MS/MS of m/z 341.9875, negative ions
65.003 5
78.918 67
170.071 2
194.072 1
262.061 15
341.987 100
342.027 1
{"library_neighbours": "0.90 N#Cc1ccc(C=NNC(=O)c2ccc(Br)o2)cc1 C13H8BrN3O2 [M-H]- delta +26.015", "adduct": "[M-H]-", "formula": "C15H10BrN3O2", "fragments": "262.061 C15H8N3O2-, 78.918 Br-, 65.003 C4HO-", "groups": "amide; benzene ring; furan; pyrimidine; aryl bromide", "smiles": "O=C(Nc1cnc(-c2ccccc2)nc1)c1ccc(Br)o1", "instrument": "Orbitrap ID-X", "collision_energy": "20% (normalized)"}
